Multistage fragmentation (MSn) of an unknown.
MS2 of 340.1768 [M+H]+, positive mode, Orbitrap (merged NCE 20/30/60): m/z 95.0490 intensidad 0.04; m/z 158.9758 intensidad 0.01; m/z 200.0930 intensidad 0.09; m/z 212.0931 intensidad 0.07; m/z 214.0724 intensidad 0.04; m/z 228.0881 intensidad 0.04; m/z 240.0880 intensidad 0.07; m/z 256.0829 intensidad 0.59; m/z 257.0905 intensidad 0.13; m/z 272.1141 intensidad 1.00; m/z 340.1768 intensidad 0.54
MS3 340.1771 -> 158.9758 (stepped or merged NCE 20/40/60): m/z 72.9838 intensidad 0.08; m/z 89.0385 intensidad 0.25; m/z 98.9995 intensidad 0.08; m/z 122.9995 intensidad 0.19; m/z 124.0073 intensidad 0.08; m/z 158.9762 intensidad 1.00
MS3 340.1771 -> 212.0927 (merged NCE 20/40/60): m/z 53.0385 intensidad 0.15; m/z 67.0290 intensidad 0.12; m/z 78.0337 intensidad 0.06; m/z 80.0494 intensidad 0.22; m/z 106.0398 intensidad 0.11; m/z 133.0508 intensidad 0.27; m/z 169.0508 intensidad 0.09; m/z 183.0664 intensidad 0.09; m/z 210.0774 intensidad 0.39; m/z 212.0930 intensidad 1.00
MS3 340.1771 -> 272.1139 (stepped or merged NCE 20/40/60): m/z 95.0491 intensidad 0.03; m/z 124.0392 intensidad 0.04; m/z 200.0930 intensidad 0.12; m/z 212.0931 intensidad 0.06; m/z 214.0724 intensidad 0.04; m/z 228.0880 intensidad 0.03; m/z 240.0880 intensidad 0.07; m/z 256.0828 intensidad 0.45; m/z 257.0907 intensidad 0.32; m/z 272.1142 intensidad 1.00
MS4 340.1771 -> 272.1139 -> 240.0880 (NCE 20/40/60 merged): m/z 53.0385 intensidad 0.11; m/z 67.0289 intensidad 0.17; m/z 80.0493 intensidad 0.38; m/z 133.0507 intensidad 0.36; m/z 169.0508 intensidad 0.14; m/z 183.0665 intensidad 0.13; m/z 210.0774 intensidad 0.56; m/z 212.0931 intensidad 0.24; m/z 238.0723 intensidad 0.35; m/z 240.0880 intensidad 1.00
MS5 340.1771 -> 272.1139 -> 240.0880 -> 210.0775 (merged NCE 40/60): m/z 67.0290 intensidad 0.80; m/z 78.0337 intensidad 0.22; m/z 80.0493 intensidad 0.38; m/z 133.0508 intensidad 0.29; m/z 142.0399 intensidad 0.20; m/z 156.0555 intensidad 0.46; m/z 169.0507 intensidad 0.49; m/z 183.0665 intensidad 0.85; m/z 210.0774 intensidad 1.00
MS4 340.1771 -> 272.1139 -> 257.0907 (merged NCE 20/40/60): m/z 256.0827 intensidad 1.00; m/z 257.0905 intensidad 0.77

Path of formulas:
C18H22N5O2+ -(C7H12O2)-> C11H10N5+
C18H22N5O2+ -(C5H8)-> C13H14N5O2+ -(CH4O)-> C12H10N5O+ -(CH2O)-> C11H8N5+
C18H22N5O2+ -(C5H8)-> C13H14N5O2+ -(CH3)-> C12H11N5O2+
{"formula": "C18H21N5O2", "smiles": "COc1ccc(Nc2ncnc3c2ncn3C)cc1OC1CCCC1", "name": "N-[3-(cyclopentyloxy)-4-methoxyphenyl]-9-methyl-9H-purin-6-amine"}
